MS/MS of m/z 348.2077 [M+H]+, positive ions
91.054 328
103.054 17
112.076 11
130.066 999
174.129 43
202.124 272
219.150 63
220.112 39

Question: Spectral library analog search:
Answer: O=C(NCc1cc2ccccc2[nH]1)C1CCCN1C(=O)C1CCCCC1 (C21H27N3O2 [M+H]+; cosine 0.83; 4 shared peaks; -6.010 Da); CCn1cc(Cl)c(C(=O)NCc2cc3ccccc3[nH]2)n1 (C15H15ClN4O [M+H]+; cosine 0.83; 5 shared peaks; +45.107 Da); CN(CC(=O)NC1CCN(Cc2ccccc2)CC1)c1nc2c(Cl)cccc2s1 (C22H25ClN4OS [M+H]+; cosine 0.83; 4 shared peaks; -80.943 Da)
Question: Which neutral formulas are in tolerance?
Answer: C14H27ClFN7 (+1.1 ppm), C22H25N3O (+1.9 ppm), C12H26FN9S (-3.4 ppm), C15H30N3O4P (+8.7 ppm); 26 CHNOPSFCl formulas within 10 ppm
Question: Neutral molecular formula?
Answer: C22H25N3O
Question: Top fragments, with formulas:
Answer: 219.150 C13H19N2O+, 202.124 C13H16NO+, 174.129 C12H16N+, 130.066 C9H8N+, 91.054 C7H7+
Question: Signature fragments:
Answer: 91.054 = benzyl/tropylium
Question: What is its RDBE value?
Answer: 12
Question: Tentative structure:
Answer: c1ccc2cc(CNC(=O)C3CCN(Cc4ccccc4)CC3)[nH]c2c1
Question: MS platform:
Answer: Bruker timsTOF Pro 2
Question: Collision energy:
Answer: 40 eV
Question: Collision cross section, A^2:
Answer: 187.6
